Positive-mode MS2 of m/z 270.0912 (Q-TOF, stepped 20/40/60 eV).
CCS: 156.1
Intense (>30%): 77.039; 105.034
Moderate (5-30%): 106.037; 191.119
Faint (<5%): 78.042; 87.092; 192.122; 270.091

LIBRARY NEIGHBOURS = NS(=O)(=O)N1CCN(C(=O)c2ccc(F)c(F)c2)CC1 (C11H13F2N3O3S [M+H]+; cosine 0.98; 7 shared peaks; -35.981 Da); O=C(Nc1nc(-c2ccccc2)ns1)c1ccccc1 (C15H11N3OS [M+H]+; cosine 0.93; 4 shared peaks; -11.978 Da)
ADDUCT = [M+H]+
CANDIDATE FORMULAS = C11H13ClFN5 (-1.6 ppm), C11H15N3O3S (+1.9 ppm), C10H17ClFNO4 (+3.4 ppm), C13H16ClNO3 (+7.6 ppm), C11H15F4NS (-8.2 ppm); 26 CHNOPSFCl formulas within 10 ppm
FORMULA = C11H15N3O3S
DIAGNOSTIC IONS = 105.034 = benzoyl; 77.039 = phenyl
SMILES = NS(=O)(=O)N1CCN(C(=O)c2ccccc2)CC1
